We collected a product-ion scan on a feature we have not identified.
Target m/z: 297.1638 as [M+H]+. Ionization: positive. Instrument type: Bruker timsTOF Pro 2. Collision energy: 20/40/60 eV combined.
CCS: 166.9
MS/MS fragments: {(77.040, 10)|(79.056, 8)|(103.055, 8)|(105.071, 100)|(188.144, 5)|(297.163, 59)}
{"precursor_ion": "C15H25N2O2S+", "formula": "C15H24N2O2S", "smiles": "CCS(=O)(=O)NC1CCN(Cc2ccccc2C)CC1"}
